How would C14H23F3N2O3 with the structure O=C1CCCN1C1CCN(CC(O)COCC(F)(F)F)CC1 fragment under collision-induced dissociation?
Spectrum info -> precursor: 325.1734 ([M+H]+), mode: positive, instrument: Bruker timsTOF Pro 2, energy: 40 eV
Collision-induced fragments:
strong (>30%): 98.0970 [C6H12N+] 124.0763 152.1076 240.1214 [C10H17F3NO2+]
medium (5-30%): 84.0816 [C5H10N+] 96.0814 [C6H10N+] 122.0971 127.0996 [C7H13NO+] 186.0744 [C6H11F3NO2+] 212.0901 [C8H13F3NO2+] 238.1057 [C10H15F3NO2+] 325.1741 [C14H24F3N2O3+]
weak (<5%): 140.1078 [C8H14NO+] 155.0323 [C5H6F3O2+]
Ion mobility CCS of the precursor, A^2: 170.1
